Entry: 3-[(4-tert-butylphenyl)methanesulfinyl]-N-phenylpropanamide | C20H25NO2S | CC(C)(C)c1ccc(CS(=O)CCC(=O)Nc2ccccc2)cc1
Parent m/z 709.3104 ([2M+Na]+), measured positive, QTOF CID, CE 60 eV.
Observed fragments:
intense, >30% at m/z 219.033 [C9H10NNaO2S+].
moderate, 5-30% at m/z 170.059 [C9H9NNaO+]; 366.150 [C20H25NNaO2S+].
faint, <5% at m/z 135.045.
Ion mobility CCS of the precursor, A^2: 267.0
